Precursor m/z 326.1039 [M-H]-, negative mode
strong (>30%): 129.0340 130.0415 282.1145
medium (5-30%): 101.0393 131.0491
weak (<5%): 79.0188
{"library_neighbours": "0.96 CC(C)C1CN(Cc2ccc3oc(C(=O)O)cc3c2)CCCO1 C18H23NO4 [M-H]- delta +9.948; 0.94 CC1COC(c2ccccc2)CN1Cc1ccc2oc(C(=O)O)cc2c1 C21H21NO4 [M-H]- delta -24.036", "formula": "C18H17NO5", "precursor_ion": "C18H16NO5-", "groups": "carboxylic acid, tertiary amine, benzene ring, morpholine, furan", "name": "5-{[2-(furan-2-yl)morpholin-4-yl]methyl}-1-benzofuran-2-carboxylic acid", "smiles": "O=C(O)c1cc2cc(CN3CCOC(c4ccco4)C3)ccc2o1", "instrument": "Bruker timsTOF Pro 2", "collision_energy": "40 eV", "ccs": "264.0"}
